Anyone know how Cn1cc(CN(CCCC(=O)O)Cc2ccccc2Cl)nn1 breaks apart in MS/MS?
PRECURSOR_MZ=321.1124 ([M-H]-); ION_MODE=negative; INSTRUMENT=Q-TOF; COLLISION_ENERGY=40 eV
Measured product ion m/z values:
S [>30%] at m/z 125.016 [C7H6Cl-] / 226.065 [C11H13ClNO2-].
M [5-30%] at m/z 118.029 / 176.037 / 226.052 / 321.112 [C15H18ClN4O2-].
Ion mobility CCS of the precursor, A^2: 177.3
